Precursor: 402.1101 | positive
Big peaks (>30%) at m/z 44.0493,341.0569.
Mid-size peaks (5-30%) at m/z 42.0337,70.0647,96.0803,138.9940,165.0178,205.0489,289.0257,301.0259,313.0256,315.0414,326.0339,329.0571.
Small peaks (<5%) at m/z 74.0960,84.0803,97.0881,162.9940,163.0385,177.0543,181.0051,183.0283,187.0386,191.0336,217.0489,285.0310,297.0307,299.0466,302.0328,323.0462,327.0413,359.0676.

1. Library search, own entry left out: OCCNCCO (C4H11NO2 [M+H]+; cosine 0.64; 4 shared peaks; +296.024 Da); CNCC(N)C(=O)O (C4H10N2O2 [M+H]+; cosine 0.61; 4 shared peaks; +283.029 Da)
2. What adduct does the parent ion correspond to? [M+H]+
3. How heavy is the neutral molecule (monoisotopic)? 401.1030
4. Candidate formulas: C21H20ClNO5 (-0.4 ppm), C11H24Cl2F3N5OS (-0.6 ppm), C13H17F2N9S2 (+3.0 ppm), C9H23ClF2N5O6P (-3.6 ppm); 88 CHNOPSFCl formulas within 5 ppm
5. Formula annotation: C21H20ClNO5
6. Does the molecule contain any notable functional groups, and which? phenol, alcohol, tertiary amine, benzene ring, pyrrolidine, aryl chloride
7. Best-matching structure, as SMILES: CN1CCC(c2c(O)cc(O)c3c(=O)cc(-c4ccccc4Cl)oc23)C1CO
8. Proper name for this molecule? riviciclib
9. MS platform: Orbitrap ID-X
10. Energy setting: NCE 60
